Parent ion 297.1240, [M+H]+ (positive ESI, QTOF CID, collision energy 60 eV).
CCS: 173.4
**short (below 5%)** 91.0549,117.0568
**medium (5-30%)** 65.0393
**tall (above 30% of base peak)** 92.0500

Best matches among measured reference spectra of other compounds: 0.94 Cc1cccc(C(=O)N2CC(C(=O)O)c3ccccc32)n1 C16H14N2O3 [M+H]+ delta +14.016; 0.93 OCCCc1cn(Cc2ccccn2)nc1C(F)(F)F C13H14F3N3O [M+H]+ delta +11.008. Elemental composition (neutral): C17H16N2O3. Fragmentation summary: 92.0500 C6H6N+. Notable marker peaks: 91.0549 = benzyl/tropylium. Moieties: ester, amide, methoxy, benzene ring, pyridine. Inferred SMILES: c1cc(C(=O)N2Cc3ccc(C(=O)OC)cc3C2)ncc1C.
